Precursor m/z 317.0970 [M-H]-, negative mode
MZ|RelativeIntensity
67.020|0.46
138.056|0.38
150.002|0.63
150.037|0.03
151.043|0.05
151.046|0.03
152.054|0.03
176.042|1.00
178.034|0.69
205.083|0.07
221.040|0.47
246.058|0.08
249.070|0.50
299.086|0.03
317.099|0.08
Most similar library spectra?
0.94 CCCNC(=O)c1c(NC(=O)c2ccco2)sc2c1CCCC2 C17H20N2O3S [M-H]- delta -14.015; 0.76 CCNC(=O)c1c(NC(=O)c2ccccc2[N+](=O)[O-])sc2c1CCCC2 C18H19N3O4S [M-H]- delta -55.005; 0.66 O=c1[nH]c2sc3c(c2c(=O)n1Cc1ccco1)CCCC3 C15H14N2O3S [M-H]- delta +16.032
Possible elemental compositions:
C9H18N8OS2 (-0.7 ppm), C16H18N2O3S (+1.5 ppm), C10H19N6O2PS (+4.7 ppm), C18H19ClO3 (+6.3 ppm); 64 CHNOPSFCl formulas within 10 ppm
Formula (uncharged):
C16H18N2O3S
Fragment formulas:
249.070 C12H13N2O2S-, 246.058 C13H12NO2S-, 221.040 C10H9N2O2S-, 205.083 C11H13N2S-, 178.034 C9H8NOS-, 176.042 C9H8N2S-, 150.002 C7H4NOS-, 67.020 C4H3O-
Canonical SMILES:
CCNC(=O)c1c(NC(=O)c2ccco2)sc2c1CCCC2
Instrument:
Bruker timsTOF Pro 2
Energy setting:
40 eV
CCS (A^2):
175.5
